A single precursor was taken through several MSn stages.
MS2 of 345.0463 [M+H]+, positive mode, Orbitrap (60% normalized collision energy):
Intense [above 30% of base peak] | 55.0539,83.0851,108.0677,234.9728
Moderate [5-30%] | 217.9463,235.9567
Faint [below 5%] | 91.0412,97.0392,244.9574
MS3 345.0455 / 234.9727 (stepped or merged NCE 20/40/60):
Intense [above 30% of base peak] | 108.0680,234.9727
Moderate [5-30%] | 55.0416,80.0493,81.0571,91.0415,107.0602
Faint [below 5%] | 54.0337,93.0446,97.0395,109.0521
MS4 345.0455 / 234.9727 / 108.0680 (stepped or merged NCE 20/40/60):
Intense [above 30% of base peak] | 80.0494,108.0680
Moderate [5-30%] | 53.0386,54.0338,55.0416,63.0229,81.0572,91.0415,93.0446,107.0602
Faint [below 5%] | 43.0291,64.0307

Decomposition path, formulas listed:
C13H18IN2O+, minus C7H10O gives C6H8IN2+, minus I gives C6H8N2+
- Molecular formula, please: C13H17IN2O
- Structure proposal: Cc1nc(NC(=O)C2CCCCC2)ccc1I
- What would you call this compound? N-(5-iodo-6-methylpyridin-2-yl)cyclohexanecarboxamide
